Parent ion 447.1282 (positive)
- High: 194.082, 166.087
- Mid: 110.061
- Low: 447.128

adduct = [M+H]+
formula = C22H27BrN2O3
fragments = 194.082 C10H12NO3+; 166.087 C9H12NO2+; 110.061 C6H8NO+
smiles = Cc1ccn(CC(C)(O)C(=O)N2CCC(C)(c3ccc(Br)cc3)CC2)c(=O)c1
instrument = Bruker timsTOF Pro 2
collision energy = stepped 20/40/60 eV
ccs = 187.0
